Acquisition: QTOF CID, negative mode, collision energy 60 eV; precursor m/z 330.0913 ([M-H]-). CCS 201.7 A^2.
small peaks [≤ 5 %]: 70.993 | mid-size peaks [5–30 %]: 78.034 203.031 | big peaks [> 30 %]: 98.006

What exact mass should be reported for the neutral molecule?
331.0991
What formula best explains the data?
C16H17N3O3S
Rings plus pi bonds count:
10
Structure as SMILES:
Cc1csc(C2(NC(=O)c3cccc(C(=O)O)n3)CCCC2)n1
